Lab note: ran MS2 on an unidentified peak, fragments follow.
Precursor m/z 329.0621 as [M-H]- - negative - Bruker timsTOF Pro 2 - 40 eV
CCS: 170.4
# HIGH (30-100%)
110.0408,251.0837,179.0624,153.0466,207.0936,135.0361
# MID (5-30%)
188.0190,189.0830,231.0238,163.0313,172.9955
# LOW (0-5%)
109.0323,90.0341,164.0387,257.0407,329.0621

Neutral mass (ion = [M-H]-): 329.0621 + 1.0073 = 330.0694 Da.
Elemental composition C13H15FN2O5S (+2.4 ppm, RDBE 7), picked from 93 formulas within 10 ppm.
What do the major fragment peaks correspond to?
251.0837 C12H12FN2O3-, loss of CH2O2S
207.0936 C11H12FN2O-, loss of C2H2O4S
189.0830 C11H10FN2-, loss of C2H4O5S
188.0190 C7H7FNO2S-, loss of C6H7NO3
179.0624 C9H8FN2O-, loss of C4H6O4S
163.0313 C8H4FN2O-, loss of C5H10O4S
153.0466 C7H6FN2O-, loss of C6H8O4S
135.0361 C7H4FN2-, loss of C6H10O5S
110.0408 C6H5FN-, loss of C7H9NO5S
Structural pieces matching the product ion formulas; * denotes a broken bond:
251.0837 *Nc1ccc(F)cc1C(=O)NC1CC(C(=O)O)C1
207.0936 *Nc1ccc(F)cc1C(=O)NC1CC(*)C1
188.0190 *c1cc(F)ccc1NS(C)(=O)=O
153.0466 *NC(=O)c1cc(F)ccc1N*
The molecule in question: (1s,3s)-3-(5-fluoro-2-methanesulfonamidobenzamido)cyclobutane-1-carboxylic acid (C13H15FN2O5S), SMILES CS(=O)(=O)Nc1ccc(F)cc1C(=O)NC1CC(C(=O)O)C1.
